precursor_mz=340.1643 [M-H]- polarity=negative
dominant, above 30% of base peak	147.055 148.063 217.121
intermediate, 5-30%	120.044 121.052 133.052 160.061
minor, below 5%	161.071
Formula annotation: C15H19N9O. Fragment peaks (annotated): 217.121 C10H13N6-, 160.061 C7H6N5-, 148.063 C6H6N5-, 133.052 C6H5N4-, 121.052 C5H5N4-. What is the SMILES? Cc1nc2cncc(N3CCN(C(=O)Nc4cnn(C)c4)CC3)n2n1. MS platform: Bruker timsTOF Pro 2. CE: 40 eV. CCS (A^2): 191.1.
